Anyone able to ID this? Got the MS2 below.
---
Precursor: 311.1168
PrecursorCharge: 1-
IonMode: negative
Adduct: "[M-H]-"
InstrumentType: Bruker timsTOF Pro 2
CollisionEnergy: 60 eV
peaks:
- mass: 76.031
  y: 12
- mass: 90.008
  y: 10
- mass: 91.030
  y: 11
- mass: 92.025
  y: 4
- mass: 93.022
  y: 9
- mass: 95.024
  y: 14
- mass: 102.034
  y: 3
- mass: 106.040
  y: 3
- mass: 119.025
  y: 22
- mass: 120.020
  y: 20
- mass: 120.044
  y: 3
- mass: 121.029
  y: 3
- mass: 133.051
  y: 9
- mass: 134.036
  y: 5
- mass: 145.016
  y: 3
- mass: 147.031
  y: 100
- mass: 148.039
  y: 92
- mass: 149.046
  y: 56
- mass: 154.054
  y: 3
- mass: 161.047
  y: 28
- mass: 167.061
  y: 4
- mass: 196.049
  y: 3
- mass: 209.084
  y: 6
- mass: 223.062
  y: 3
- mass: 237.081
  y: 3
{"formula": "C16H16N4O3", "smiles": "CCOC(=O)c1ccc(CNc2ncnc3onc(C)c23)cc1", "name": "ethyl 4-[({3-methyl-[1,2]oxazolo[5,4-d]pyrimidin-4-yl}amino)methyl]benzoate"}
